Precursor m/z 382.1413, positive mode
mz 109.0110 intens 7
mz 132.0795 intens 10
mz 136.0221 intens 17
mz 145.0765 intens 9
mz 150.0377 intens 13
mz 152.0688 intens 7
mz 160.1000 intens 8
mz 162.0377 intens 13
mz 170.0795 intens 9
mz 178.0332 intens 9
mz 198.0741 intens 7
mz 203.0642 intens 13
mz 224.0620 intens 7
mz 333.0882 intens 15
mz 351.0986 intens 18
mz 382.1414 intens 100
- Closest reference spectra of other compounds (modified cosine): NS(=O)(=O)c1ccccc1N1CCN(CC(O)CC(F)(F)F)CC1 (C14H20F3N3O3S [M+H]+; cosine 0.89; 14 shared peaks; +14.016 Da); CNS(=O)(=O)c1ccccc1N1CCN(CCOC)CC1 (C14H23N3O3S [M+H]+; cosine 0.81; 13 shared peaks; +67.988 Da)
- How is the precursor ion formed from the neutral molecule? [M+H]+
- Monoisotopic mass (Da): 381.1334
- Which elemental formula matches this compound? C15H22F3N3O3S
- MS2 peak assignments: 351.0986 C14H18F3N2O3S+; 333.0882 C14H16F3N2O2S+; 170.0795 C6H11F3NO+; 160.1000 C10H12N2+; 152.0688 C6H9F3N+; 150.0377 C8H8NS+; 136.0221 C7H6NS+; 132.0795 C9H10N+
- Which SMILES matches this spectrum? CNS(=O)(=O)c1ccccc1N1CCN(CC(O)CC(F)(F)F)CC1
- Instrument: Bruker timsTOF Pro 2
- CE: stepped 20/40/60 eV
- Collision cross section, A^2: 178.6
